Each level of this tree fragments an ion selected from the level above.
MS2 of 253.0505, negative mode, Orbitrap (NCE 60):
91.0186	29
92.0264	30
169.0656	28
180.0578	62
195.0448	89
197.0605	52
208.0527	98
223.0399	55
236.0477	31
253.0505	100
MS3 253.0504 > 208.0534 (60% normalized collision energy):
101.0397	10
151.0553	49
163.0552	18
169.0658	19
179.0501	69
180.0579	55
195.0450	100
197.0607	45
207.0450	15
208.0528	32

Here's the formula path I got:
C15H9O4- -(CHO2)-> C14H8O2-
Adduct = [M-H]-
Formula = C15H10O4
Class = Phenylpropanoids and polyketides > Flavonoids
Np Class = Shikimates and Phenylpropanoids / Flavonoids
Smiles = O=c1c(O)c(-c2ccccc2)oc2cc(O)ccc12
Name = 3,7-dihydroxyflavone
